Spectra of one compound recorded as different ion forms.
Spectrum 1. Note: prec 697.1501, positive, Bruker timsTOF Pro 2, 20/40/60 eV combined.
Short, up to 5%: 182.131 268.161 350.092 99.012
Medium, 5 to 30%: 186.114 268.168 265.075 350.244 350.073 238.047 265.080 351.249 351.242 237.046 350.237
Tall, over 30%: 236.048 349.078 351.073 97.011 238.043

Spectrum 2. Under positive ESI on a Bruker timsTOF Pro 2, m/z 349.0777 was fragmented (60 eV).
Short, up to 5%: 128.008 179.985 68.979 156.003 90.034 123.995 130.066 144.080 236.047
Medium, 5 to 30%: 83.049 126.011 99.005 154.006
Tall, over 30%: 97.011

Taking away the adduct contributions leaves 348.0714 from 697.1501 as [2M+H]+; 348.0704 from 349.0777 as [M+H]+.
Formula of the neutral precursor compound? C17H17ClN2O2S
Fragment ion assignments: from the [2M+H]+ precursor, 265.080 C16H13N2S+, 236.048 C12H11ClNO2+, 97.011 C5H5S+
Suggested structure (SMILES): CC1CC1C(=O)Nc1ccc(Cl)c(C(=O)NCc2cccs2)c1
